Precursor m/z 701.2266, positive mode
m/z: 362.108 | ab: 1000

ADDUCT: [2M+Na]+
FORMULA: C19H15F2N3O
INSTRUMENT: Bruker timsTOF Pro 2
COLLISION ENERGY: 40 eV
CCS: 255.0
